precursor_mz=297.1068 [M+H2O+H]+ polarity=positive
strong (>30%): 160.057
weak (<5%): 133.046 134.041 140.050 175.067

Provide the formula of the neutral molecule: C11H13F3N2O3. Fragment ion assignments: 160.057 C7H8F2NO+. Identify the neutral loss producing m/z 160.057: C4H8FNO3. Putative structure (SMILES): C(n1cccc(NC(=O)CCOC)c1=O)C(F)(F)F. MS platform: Bruker timsTOF Pro 2. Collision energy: 40 eV. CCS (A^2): 161.2.
